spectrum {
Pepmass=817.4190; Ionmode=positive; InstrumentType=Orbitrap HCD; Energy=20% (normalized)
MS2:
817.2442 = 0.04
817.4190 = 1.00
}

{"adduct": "[M+Na]+", "formula": "C38H66O17", "rdbe": "6"}
